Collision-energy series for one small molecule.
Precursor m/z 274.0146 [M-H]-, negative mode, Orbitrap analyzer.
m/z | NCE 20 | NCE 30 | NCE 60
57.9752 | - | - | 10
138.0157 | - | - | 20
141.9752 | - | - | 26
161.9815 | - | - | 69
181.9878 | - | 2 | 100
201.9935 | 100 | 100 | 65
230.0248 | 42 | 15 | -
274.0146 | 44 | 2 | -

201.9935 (C8H3F3NS-) dominates at low energy and 181.9878 (C8H2F2NS-) at high energy.
MS2 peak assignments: 230.0248 C10H7F3NS-; 201.9935 C8H3F3NS-; 181.9878 C8H2F2NS-; 161.9815 C8HFNS-
Formula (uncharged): C11H8F3NO2S
What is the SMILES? O=C(O)CCc1nc2cc(C(F)(F)F)ccc2s1
